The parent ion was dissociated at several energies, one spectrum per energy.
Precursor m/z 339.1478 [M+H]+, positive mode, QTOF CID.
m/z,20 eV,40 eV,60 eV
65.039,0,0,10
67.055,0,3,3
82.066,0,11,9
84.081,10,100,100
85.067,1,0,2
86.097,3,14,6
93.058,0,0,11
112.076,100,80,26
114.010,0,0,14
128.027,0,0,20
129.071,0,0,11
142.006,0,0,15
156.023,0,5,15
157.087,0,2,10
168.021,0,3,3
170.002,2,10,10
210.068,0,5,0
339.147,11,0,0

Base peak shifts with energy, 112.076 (C6H10NO+) first, then 84.081 (C5H10N+) at the top of the ramp.
Give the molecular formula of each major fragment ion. 156.023 C7H7ClNO+; 142.006 C6H5ClNO+; 129.071 C10H9+; 128.027 C6H7ClN+; 114.010 C5H5ClN+; 112.076 C6H10NO+; 93.058 C6H7N+; 86.097 C5H12N+. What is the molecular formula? C17H23ClN2O3. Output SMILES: CN(C(=O)Nc1cc(Cl)ccc1OCC1CCOC1)C1CCC1.
